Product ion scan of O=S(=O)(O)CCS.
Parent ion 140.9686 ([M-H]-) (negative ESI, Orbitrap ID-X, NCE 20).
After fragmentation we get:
intense [over 30%]:
80.965	140.969
moderate [5 to 30%]:
79.957
faint [up to 5%]:
138.953
